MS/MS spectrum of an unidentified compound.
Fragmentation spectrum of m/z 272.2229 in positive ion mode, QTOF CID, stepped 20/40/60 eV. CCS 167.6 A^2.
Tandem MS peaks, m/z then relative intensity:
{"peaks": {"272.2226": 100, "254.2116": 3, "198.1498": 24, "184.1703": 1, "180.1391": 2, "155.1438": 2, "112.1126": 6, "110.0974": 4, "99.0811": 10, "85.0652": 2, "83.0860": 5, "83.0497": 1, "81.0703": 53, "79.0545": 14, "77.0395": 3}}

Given [M+H]+, one obtains M = 272.2229 - 1.0073 = 271.2156 Da.
Candidate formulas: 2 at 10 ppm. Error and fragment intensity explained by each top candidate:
C15H29NO3 +3.2 ppm, 85%
C13H26FN5 -5.9 ppm, 69%
C13H26FN5 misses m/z 198.1498; C15H29NO3 gets it as C11H20NO2+.
Given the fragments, C15H29NO3 is the most plausible formula (+3.2 ppm; RDBE 2).
Interpretation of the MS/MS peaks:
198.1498 C11H20NO2+, loss of C4H10O
112.1126 C7H14N+, loss of C8H16O3
110.0974 C7H12N+, loss of C8H18O3
99.0811 C6H11O+, loss of C9H19NO2
83.0860 C6H11+, loss of C9H19NO3
81.0703 C6H9+, loss of C9H21NO3
79.0545 C6H7+, loss of C9H23NO3
77.0395 C6H5+, loss of C9H25NO3
Possible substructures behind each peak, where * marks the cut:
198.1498 *C1CC(NCC2(O)CCOC2)C1(C)C
112.1126 *CNC1CC(*)C1(C)C
110.0974 *CNC1CC(*)C1(C)C
83.0860 *C1CC(*)C1(C)C
Candidate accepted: C1C(NCC2(O)CCOC2)C(C)(C)C1OCC(C)C, C15H29NO3.
